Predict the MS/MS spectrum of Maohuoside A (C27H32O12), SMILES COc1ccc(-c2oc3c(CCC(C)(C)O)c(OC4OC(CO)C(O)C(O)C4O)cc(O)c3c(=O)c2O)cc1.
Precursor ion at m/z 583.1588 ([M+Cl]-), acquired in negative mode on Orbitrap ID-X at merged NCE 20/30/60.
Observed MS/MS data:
mz	Abundance
297.0398	55
311.0551	191
312.0634	68
370.1053	243
385.1291	1000
547.1813	38
